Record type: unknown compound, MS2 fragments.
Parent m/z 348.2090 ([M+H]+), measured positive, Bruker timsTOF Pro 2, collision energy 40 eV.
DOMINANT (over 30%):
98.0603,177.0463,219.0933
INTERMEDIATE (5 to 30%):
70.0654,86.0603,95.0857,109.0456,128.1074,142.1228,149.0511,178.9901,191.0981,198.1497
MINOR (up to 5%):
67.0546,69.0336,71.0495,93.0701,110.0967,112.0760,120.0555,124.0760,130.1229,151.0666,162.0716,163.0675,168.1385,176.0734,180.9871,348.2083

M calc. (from [M+H]+): 348.2090 - 1.0073 = 347.2017 Da
Accurate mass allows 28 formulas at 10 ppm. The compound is C19H26FN3O2 (+2.4 ppm, 8 rings plus double bonds).
Annotated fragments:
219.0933 C12H12FN2O+, loss of C7H15NO
191.0981 C11H12FN2+, loss of C8H15NO2
177.0463 C9H6FN2O+, loss of C10H21NO
98.0603 C5H8NO+, loss of C14H19FN2O
95.0857 C7H11+, loss of C12H16FN3O2
86.0603 C4H8NO+, loss of C15H19FN2O
70.0654 C4H8N+, loss of C15H19FN2O2
Fragmentation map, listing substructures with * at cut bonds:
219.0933 *CCCc1nc(-c2ccc(C)c(F)c2)no1
177.0463 *c1nc(-c2ccc(C)c(F)c2)no1
Best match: Cc1ccc(-c2noc(CCCN3CCCC(CO)CC3)n2)cc1F [C19H26FN3O2]
